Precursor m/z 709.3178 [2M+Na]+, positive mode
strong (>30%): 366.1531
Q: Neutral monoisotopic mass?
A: 343.1644
Q: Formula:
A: C17H21N5O3
Q: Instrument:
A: Bruker timsTOF Pro 2
Q: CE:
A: 20 eV
Q: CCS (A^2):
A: 279.0
